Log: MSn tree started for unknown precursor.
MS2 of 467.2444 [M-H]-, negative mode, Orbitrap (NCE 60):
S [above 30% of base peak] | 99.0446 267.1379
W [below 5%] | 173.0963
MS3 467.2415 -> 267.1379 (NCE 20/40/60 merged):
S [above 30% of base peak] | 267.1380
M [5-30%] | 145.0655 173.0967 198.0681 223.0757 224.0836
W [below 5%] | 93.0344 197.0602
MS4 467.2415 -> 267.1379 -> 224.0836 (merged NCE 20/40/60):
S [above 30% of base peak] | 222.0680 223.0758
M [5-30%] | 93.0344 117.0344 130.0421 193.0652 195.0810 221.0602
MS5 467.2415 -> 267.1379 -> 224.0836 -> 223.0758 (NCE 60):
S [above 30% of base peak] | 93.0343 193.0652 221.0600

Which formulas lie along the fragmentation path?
C28H35O6- -(C10H16O4)-> C18H19O2- -(C3H7)-> C15H12O2- -(H)-> C15H11O2-
FORMULA: C28H36O6
CLASS: Benzene and substituted derivatives / Diphenylmethanes
NAME: clinofibrate
SMILES: CCC(C)(Oc1ccc(C2(c3ccc(OC(C)(CC)C(=O)O)cc3)CCCCC2)cc1)C(=O)O
